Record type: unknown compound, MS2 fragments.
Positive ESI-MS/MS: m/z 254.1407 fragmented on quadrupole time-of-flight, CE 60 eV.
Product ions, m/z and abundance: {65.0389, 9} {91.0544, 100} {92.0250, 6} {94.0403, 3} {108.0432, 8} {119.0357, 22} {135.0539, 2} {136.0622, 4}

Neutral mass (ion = [M+H]+): 254.1407 - 1.0073 = 253.1334 Da.
11 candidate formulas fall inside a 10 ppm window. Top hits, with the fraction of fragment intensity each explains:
C11H16FN5O -1.8 ppm, 100%
C14H15N5 +2.7 ppm, 100%
C10H20FNO5 +3.4 ppm, 2%
C13H20ClN3 -4.6 ppm, 76%
C13H19NO4 +8.0 ppm, 71%
Equal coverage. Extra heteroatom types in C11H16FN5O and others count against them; C14H15N5 stands (+2.7 ppm, RDBE 10).
Identify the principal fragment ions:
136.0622 C5H6N5+, loss of C9H10; protonated adenine
119.0357 C5H3N4+, loss of C9H13N
91.0544 C7H7+, loss of C7H9N5; benzyl/tropylium
Structural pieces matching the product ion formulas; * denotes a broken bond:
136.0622 *Nc1ncnc2[nH]cnc12
119.0357 *c1ncnc2[nH]cnc12
91.0544 *Cc1ccccc1
This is N-(3-phenylpropyl)-9H-purin-6-amine (C14H15N5): c1ccc(CCCNc2ncnc3[nH]cnc23)cc1
Isomers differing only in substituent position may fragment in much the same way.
